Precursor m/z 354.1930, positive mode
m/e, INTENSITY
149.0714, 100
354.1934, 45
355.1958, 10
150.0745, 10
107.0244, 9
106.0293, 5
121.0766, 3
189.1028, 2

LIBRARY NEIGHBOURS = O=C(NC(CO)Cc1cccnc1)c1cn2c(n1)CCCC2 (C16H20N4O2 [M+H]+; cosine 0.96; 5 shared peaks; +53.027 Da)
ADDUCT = [M+H]+
FORMULA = C19H23N5O2
SMILES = O=C(NC1CCN(C(=O)c2ccncc2)CC1)c1cn2c(n1)CCCC2
INSTRUMENT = Bruker timsTOF Pro 2
COLLISION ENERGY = 20/40/60 eV combined
CCS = 185.6
